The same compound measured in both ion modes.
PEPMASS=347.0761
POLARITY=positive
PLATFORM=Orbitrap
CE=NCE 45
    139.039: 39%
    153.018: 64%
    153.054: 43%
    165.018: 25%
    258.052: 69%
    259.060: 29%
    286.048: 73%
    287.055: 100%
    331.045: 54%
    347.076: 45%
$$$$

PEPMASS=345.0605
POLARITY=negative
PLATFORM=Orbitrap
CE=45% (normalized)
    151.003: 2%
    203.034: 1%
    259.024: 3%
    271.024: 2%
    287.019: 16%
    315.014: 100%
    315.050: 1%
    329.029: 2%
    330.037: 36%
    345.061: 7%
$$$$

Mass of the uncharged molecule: 346.0688 from 347.0761 as [M+H]+; 346.0678 from 345.0605 as [M-H]-.
Q: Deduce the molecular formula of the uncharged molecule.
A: C17H14O8
Q: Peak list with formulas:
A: from the [M-H]- precursor, 330.037 C16H10O8-, 315.014 C15H7O8-, 287.019 C14H7O7-
Q: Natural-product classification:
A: Shikimates and Phenylpropanoids / Flavonoids / Flavonols
Q: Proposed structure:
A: COc1cc(-c2oc3cc(O)cc(O)c3c(=O)c2O)cc(OC)c1O
Q: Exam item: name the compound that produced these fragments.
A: Syringetin
